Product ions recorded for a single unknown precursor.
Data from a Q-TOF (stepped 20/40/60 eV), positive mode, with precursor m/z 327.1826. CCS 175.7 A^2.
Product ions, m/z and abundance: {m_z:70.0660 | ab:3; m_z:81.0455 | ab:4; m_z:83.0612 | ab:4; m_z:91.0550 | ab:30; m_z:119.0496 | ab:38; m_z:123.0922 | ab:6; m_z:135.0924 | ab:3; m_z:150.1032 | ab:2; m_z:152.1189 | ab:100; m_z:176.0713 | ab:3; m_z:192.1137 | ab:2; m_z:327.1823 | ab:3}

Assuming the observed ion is [M+H]+, M is 327.1826 - 1.0073 = 326.1753 Da.
Taking C18H22N4O2 from the 32 candidates at 10 ppm (+3.2 ppm error, RDBE 10).
Explained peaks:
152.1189 C8H14N3+, loss of C10H9NO2
135.0924 C8H11N2+, loss of C10H12N2O2
123.0922 C7H11N2+, loss of C11H12N2O2
119.0496 C8H7O+, loss of C10H16N4O
91.0550 C7H7+, loss of C11H16N4O2
83.0612 C4H7N2+, loss of C14H16N2O2
81.0455 C4H5N2+, loss of C14H18N2O2
The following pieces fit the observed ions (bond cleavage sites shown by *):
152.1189 *N1CCCC(c2ccn[nH]2)C1
135.0924 *CCCC(C*)c1ccn[nH]1
119.0496 *C(=O)c1ccccc1C
91.0550 *c1ccccc1C
The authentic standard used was 2-methyl-N-{2-oxo-2-[3-(1H-pyrazol-5-yl)piperidin-1-yl]ethyl}benzamide, C18H22N4O2, SMILES Cc1ccccc1C(=O)NCC(=O)N1CCCC(c2ccn[nH]2)C1.
Note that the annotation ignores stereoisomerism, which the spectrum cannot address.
